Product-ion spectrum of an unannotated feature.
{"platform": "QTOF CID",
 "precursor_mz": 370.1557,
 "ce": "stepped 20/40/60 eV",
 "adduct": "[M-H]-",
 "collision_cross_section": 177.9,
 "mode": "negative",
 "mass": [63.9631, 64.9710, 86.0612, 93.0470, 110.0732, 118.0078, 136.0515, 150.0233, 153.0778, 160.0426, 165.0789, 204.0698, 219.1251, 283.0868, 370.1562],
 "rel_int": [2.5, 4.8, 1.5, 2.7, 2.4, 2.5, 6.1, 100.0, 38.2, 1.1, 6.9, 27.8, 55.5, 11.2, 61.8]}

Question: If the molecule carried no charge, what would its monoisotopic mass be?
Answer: 371.1627
Question: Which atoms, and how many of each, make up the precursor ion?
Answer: C15H24N5O4S-
Question: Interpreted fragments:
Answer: 283.0868 C11H15N4O3S-; 219.1251 C11H15N4O-; 204.0698 C8H14NO3S-; 165.0789 C7H9N4O-; 153.0778 C6H9N4O-; 150.0233 C4H8NO3S-; 136.0515 C6H6N3O-; 64.9710 HO2S-
Question: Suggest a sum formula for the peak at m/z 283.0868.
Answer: C11H15N4O3S-
Question: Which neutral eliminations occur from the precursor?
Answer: C4H9NO (morpholine) to 283.0868
Question: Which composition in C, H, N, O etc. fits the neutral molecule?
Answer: C15H25N5O4S
Question: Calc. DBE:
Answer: 6
Question: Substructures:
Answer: sulfonamide, urea, piperidine, morpholine, pyrazole
Question: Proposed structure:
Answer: C1CN(S(=O)(=O)C2CCCN(C(=O)NCCc3cn[nH]c3)C2)CCO1
